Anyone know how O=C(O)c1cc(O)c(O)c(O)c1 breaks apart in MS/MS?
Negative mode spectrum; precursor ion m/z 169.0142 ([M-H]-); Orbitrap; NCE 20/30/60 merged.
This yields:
[51.0236=0.05,67.0185=0.02,69.0342=0.07,79.0186=0.02 C5H3O-,81.0342=0.06 C5H5O-,97.0291=0.07 C5H5O2-,124.0162=0.05 C6H4O3-,125.0241=1.00 C6H5O3-,169.0142=0.52 C7H5O5-]
